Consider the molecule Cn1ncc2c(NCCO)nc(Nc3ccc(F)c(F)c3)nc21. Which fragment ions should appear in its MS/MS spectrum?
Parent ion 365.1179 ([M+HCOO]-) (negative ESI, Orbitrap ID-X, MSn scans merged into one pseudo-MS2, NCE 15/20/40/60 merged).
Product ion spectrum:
319.1110(35) <C14H13F2N6O->
289.1005(2)
275.0849(3)
153.0262(100)
133.0202(4)
128.0311(5) <C6H4F2N->
121.0514(2)
113.0141(3)
